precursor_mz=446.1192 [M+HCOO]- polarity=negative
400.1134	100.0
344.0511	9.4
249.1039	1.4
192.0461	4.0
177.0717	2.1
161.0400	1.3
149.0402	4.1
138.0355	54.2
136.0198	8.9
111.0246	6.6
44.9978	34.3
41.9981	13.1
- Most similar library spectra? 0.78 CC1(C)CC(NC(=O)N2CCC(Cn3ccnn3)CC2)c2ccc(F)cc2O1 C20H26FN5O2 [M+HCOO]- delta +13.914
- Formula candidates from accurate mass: C20H20FN3O3S (+0.1 ppm), C14H25ClF5NO2S (-1.2 ppm), C16H19N9S2 (+1.3 ppm), C15H23F4N3OS2 (-2.2 ppm), C14H23Cl2F2N5O2 (+3.3 ppm); 79 CHNOPSFCl formulas within 5 ppm
- Proposed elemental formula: C20H20FN3O3S
- Which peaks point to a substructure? 41.9981 = cyanate
- Report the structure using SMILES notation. CC1(C)CC(NC(=O)CCc2nc(-c3cccs3)no2)c2ccc(F)cc2O1
- MS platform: Orbitrap ID-X
- Energy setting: NCE 15/20/60 merged
